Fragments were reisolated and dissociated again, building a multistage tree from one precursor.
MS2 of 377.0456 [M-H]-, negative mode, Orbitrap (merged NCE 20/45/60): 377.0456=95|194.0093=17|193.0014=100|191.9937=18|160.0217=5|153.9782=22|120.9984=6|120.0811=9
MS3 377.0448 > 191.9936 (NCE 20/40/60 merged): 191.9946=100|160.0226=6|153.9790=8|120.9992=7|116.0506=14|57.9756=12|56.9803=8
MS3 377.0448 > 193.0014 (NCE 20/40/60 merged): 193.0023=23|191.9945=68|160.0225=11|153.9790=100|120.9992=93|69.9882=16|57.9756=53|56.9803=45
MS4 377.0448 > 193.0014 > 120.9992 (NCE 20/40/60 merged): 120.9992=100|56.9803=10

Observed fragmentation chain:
C17H17N2O2S3- -(C8H11NO2S)-> C9H6NS2-
C17H17N2O2S3- -(C8H10NO2S)-> C9H7NS2- -(C3H4S)-> C6H3NS-
1. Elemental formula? C17H18N2O2S3
2. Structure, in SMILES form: CCc1ccccc1NS(=O)(=O)c1cc(-c2nc(C)cs2)sc1C
3. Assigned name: N-(2-ethylphenyl)-2-methyl-5-(4-methyl-1,3-thiazol-2-yl)thiophene-3-sulfonamide
